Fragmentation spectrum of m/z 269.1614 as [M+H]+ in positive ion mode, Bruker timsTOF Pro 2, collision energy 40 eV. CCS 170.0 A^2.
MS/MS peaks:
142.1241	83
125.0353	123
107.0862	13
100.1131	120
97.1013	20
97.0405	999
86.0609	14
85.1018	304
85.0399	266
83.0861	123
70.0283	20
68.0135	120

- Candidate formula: C12H20N4O3
- Enter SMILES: C(C(=O)NC(C)C(C)(C)C)n1cc(C(=O)OC)nn1
